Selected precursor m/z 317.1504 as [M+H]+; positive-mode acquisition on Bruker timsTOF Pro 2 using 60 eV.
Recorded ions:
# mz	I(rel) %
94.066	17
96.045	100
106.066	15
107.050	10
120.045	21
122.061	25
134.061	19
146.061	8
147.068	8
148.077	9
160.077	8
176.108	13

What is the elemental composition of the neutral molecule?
C17H20N2O4
Give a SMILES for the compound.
CCC1CN(C(=O)COCc2cc(C)on2)c2ccccc2O1
